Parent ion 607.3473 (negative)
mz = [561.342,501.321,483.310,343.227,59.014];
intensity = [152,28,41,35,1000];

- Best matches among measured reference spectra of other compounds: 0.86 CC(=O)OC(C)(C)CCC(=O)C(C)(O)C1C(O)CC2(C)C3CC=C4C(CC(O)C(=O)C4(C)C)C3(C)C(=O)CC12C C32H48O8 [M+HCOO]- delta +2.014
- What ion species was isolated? [M+HCOO]-
- What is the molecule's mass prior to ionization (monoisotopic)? 562.3506
- Chemical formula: C32H50O8
- Enter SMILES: CC(=O)OC(C)(C)CCC(=O)C(C)(O)C1C(O)CC2(C)C3CC=C4C(CC(O)C(O)C4(C)C)C3(C)C(=O)CC12C
- Name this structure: Cucurbitacin IIa
- What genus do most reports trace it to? Hemsleya
- MS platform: Orbitrap ID-X, MSn scans merged into one pseudo-MS2
- Which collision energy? merged NCE 15/20/40/60
